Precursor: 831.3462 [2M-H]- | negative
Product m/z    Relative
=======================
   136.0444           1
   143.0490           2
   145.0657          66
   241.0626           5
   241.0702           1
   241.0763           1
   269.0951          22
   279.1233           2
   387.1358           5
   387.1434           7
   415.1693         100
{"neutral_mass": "416.1770", "formula": "C22H28N2O4S", "rdbe": "10", "smiles": "CCN(CC)S(=O)(=O)c1cc(C(=O)NC2CCCc3c(O)cccc32)ccc1C", "instrument": "Bruker timsTOF Pro 2", "collision_energy": "60 eV", "ccs": "286.0"}
